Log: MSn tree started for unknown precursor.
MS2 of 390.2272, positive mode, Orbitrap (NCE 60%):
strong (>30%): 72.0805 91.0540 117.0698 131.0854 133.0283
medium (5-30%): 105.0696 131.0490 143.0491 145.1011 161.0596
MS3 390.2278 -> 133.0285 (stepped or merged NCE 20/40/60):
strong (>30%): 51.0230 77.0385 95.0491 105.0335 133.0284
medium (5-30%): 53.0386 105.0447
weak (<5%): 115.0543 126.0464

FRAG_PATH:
C22H32NO5+ -(C14H27NO3)-> C8H5O2+
{"adduct": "[M+H-H2O]+", "formula": "C22H33NO6", "class": "Organoheterocyclic compounds > Naphthofurans", "name": "Berkedrimane B", "smiles": "CC(=O)NC(C(=O)OC1CCC(C)(C)C2CC=C3C(=O)OCC3(O)C12C)C(C)C", "reported_from": "Penicillium solitum"}
